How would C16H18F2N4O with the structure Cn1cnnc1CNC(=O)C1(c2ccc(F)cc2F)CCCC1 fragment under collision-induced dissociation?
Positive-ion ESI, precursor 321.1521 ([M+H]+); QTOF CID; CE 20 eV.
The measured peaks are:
(321.153, 100%) "C16H19F2N4O+"
(181.083, 51%) "C11H11F2+"
(127.036, 4%) "C7H5F2+"
(113.083, 84%) "C4H9N4+"
(96.056, 2%) "C4H6N3+"
(84.056, 6%) "C3H6N3+"
